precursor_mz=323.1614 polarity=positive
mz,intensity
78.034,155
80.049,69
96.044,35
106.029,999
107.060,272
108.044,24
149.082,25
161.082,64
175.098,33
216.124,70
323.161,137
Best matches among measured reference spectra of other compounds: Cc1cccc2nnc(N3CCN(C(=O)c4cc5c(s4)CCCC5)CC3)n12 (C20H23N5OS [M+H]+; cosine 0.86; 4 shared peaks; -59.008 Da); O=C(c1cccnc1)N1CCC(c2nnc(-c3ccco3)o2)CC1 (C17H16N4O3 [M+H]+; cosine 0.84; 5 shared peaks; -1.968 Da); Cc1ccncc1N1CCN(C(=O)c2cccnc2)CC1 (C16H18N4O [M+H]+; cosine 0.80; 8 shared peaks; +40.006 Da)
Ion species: [M+H]+
Which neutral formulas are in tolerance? C17H18N6O (-0.3 ppm), C9H20ClFN10 (-1.2 ppm), C11H23ClF4N4 (-1.9 ppm), C16H22N2O5 (+3.9 ppm); 20 CHNOPSFCl formulas within 5 ppm
Molecular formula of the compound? C17H18N6O
Annotated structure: Cc1cccc2nnc(N3CCN(C(=O)c4cccnc4)CC3)n12
Molecule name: 1-{5-METHYL-[1,2,4]TRIAZOLO[4,3-A]PYRIDIN-3-YL}-4-(PYRIDINE-3-CARBONYL)PIPERAZINE
MS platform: Orbitrap ID-X
CE: NCE 45%
